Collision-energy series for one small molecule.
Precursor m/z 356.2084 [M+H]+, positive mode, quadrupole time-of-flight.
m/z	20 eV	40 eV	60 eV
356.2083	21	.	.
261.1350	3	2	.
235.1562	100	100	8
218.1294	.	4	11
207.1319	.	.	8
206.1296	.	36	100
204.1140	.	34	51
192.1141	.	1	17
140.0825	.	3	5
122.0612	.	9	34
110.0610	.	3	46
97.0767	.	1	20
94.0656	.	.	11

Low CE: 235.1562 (C12H19N4O+) most intense. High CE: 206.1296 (C11H16N3O+) most intense.
{"fragments": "235.1562 C12H19N4O+, 218.1294 C12H16N3O+, 206.1296 C11H16N3O+, 204.1140 C11H14N3O+, 192.1141 C10H14N3O+, 122.0612 C7H8NO+, 110.0610 C6H8NO+, 94.0656 C6H8N+", "formula": "C19H25N5O2", "smiles": "Cc1cc(C)c(C(=O)N2CCC(c3cc(O)nc(N4CCCC4)n3)C2)[nH]1"}
